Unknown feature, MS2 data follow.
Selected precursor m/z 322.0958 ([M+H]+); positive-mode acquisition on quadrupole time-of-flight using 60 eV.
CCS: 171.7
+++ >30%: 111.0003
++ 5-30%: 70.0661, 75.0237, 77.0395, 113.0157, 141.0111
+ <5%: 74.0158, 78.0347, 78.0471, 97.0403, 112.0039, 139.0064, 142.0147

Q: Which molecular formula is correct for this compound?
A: C15H16ClN3O3
Q: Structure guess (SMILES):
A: O=C(CCOc1cccc(Cl)c1)N1CCCC1c1ncon1
